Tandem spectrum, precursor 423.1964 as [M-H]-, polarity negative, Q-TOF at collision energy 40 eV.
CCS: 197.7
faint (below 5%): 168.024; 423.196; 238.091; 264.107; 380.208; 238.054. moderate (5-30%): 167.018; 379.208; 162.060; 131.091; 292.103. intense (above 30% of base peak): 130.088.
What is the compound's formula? C21H32N2O5S. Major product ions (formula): 379.208 C20H31N2O3S-, 292.103 C15H18NO3S-, 264.107 C14H18NO2S-, 238.091 C12H16NO2S-, 167.018 C8H7O2S-, 162.060 C6H12NO2S-, 130.088 C6H12NO2-. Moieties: carboxylic acid, amide, sulfonamide, benzene ring. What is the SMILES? c1cc(CCC(=O)NC(CC(C)C)C(=O)O)ccc1S(=O)(=O)N1CCCCCC1.
